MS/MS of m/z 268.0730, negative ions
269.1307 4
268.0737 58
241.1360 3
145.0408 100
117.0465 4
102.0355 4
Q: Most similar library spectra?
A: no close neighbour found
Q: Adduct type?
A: [M-H]-
Q: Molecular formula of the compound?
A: C14H11N3O3
Q: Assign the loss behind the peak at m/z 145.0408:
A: C6H5NO2
Q: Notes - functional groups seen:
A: amide, benzene ring, furan
Q: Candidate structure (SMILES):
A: O=C(NCc1ccco1)c1n[nH]c(=O)c2ccccc12
Q: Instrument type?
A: Bruker timsTOF Pro 2
Q: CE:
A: stepped 20/40/60 eV
Q: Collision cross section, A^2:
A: 163.7
